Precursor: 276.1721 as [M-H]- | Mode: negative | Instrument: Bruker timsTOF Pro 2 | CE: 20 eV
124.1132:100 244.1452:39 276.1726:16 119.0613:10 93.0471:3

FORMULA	C15H23N3O2
FRAGMENTS	244.1452 C14H18N3O-, 124.1132 C8H14N-, 119.0613 C7H7N2-
NEUTRAL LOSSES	CH4O (methanol) to 244.1452
GROUPS	methoxy, urea, pyridine
NAME	3-(2-methoxyethyl)-3-(2-methylcyclopentyl)-1-(pyridin-3-yl)urea
SMILES	COCCN(C(=O)Nc1cccnc1)C1CCCC1C
